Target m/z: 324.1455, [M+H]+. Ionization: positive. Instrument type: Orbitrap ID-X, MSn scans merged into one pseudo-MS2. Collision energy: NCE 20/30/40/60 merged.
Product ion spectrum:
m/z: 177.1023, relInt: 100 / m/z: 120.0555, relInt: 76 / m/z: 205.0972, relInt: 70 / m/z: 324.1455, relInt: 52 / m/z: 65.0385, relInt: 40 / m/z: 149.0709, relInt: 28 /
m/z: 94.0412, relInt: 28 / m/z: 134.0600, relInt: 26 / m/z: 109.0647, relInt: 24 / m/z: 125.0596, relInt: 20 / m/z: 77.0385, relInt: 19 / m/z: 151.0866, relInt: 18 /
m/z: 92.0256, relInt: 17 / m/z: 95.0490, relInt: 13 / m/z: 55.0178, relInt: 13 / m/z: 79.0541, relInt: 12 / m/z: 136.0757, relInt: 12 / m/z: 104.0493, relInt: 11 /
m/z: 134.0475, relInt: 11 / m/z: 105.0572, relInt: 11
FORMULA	C17H17N5O2
SMILES	COc1cccc(C=NNC(=O)C(C)n2nnc3ccccc32)c1
